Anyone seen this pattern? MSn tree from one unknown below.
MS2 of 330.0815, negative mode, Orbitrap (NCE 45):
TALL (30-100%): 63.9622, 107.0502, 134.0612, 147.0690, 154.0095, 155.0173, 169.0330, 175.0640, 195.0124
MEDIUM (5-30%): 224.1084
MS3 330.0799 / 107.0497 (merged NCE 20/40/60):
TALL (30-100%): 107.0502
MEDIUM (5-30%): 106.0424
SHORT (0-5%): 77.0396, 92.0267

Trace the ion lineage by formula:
C17H16NO4S-, minus C10H9NO3S gives C7H7O-
ADDUCT	[M-H]-
FORMULA	C17H17NO4S
SMILES	CC(=O)Nc1ccc(C(=O)CS(=O)(=O)c2ccc(C)cc2)cc1
NAME	N-(4-{2-[(4-methylphenyl)sulfonyl]acetyl}phenyl)acetamide
